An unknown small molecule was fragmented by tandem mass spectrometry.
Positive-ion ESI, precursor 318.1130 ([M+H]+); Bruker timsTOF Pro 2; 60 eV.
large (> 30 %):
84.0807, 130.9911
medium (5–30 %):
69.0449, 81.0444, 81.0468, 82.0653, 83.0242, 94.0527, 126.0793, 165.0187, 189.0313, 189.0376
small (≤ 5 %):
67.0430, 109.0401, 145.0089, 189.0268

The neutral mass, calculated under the [M+H]+ assumption, is 318.1130 - 1.0073 = 317.1057 Da.
Within 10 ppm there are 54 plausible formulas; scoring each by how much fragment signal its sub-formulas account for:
C13H15N7OS -0.5 ppm, 95%
C12H19N3O5S +3.7 ppm, 94%
C14H16N5O2P +4.9 ppm, 97%
C11H20N5O2PS -5.7 ppm, 95%
In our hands C12H19N3O5S and C14H16N5O2P covered the product ions equally; we went with C12H19N3O5S (+3.7 ppm, RDBE 5).
Fragment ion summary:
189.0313 C6H9N2O3S+, loss of C6H11NO2
130.9911 C3H3N2O2S+, loss of C9H17NO3
126.0793 C6H10N2O+, loss of C6H10NO4S
109.0401 C5H5N2O+, loss of C7H15NO4S
94.0527 C5H6N2+, loss of C7H14NO5S
84.0807 C5H10N+, loss of C7H10N2O5S; tetrahydropyridinium (piperidine type)
82.0653 C5H8N+, loss of C7H12N2O5S
81.0444 C4H5N2+, loss of C8H15NO5S
69.0449 C3H5N2+, loss of C9H15NO5S
Interpreted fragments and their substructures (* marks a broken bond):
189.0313 *S(=O)(=O)c1cnn(CCOC)c1
130.9911 *n1cc(S(*)(=O)=O)cn1
126.0793 *c1cnn(CCOC)c1
109.0401 *OCCn1cc(*)cn1
With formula C12H19N3O5S, the structure that explains the spectrum is N1(S(=O)(=O)c2cnn(CCOC)c2)CCCCC1C(=O)O.
